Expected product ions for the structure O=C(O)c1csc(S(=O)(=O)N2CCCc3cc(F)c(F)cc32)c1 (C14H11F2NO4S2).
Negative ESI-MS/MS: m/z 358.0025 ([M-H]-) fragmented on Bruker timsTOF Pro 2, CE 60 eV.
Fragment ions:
**s, above 30% of base peak** 164.032, 166.047, 168.062
**m, 5-30%** 80.981, 144.027, 165.029
